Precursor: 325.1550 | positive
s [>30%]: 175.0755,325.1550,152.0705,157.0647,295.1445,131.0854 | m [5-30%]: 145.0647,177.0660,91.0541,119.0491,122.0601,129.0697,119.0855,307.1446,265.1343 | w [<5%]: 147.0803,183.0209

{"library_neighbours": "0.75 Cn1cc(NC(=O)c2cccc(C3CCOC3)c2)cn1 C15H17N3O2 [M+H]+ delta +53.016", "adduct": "[M+H]+", "formula": "C19H20N2O3", "precursor_ion": "C19H21N2O3+", "smiles": "O=C(Nc1cnc2c(c1)COCC2)c1cccc(C2CCOC2)c1", "instrument": "Orbitrap ID-X", "collision_energy": "NCE 45%"}
